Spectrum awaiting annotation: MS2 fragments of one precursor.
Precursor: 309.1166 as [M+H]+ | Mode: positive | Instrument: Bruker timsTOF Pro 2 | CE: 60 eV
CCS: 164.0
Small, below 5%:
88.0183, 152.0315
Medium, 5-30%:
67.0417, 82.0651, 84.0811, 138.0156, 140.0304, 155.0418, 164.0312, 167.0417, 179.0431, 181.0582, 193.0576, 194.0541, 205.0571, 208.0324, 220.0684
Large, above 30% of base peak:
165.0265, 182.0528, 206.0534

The [M+H]+ assignment implies a neutral mass of 309.1166 - 1.0073 = 308.1093 Da.
Accurate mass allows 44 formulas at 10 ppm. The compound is C14H14F2N4O2 (+2.7 ppm, 9 rings plus double bonds).
Annotated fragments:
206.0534 C10H6F2N3+, loss of C4H9NO2
194.0541 C9H6F2N3+, loss of C5H9NO2
182.0528 C8H6F2N3+, loss of C6H9NO2
165.0265 C8H3F2N2+, loss of C6H12N2O2
82.0651 C5H8N+, loss of C9H7F2N3O2
Parts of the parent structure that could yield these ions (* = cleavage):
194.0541 *C(*)Nc1ncnc2cc(F)c(F)cc12
182.0528 *Nc1ncnc2cc(F)c(F)cc12
165.0265 *c1ncnc2cc(F)c(F)cc12
Answer: C14H14F2N4O2, COC(=O)N1CCC(Nc2ncnc3cc(F)c(F)cc23)C1
